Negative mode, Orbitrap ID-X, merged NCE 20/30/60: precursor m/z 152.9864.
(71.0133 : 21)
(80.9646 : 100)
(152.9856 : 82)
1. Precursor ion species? [M-H]-
2. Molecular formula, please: C3H6O5S
3. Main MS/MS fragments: 80.9646 HO3S-, 71.0133 C3H3O2-
4. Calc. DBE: 1
5. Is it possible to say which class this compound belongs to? Organic sulfonic acids and derivatives
6. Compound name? 3-Sulfopropanoic acid
7. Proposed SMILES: O=C(O)CCS(=O)(=O)O
